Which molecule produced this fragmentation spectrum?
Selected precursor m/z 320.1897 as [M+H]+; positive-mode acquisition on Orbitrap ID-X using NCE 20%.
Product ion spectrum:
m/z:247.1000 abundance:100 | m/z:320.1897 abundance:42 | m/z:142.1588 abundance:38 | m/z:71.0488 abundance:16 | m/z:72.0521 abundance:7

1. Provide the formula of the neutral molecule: C18H26ClN3
2. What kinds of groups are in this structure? tertiary amine, benzene ring, pyridine, aryl chloride
3. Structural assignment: c12cc(Cl)ccc1c(NC(C)CCCN(CC)CC)ccn2
4. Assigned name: Chloroquine
